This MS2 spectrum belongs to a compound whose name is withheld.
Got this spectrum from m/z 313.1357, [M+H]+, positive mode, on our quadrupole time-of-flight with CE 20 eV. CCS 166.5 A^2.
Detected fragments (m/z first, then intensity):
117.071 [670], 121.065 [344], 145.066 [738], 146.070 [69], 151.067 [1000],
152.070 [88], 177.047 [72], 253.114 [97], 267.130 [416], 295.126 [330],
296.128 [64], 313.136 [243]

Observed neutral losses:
H2O (water) to 295.126
Formula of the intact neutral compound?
C18H17FN2O2
Structure, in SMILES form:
Cc1ccc(-c2noc(CC(O)Cc3ccccc3)n2)c(F)c1
Name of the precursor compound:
1-[3-(2-fluoro-4-methylphenyl)-1,2,4-oxadiazol-5-yl]-3-phenylpropan-2-ol
